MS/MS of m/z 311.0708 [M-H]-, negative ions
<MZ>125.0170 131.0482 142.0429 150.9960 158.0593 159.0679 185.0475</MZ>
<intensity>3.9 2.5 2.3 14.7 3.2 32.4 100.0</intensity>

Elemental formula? C16H13ClN4O
What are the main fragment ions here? 185.0475 C9H5N4O-, 159.0679 C8H7N4-, 150.9960 C8H4ClO-, 125.0170 C7H6Cl-
RDBE: 12
Proposed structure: O=C(Cc1cccc(Cl)c1)Nc1cccc(-c2nnc[nH]2)c1
Which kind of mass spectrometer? Bruker timsTOF Pro 2
Collision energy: 40 eV
Collision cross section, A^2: 173.9
